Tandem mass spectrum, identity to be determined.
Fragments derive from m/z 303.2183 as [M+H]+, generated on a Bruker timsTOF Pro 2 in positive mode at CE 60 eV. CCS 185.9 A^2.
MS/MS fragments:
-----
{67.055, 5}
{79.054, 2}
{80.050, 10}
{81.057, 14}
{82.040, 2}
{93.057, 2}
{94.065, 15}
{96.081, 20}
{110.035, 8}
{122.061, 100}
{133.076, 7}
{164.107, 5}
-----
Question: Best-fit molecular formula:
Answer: C17H26N4O
Question: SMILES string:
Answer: Cc1cc(C(=O)Nc2cnn(CC(C)C)c2)c(C)n1C(C)C
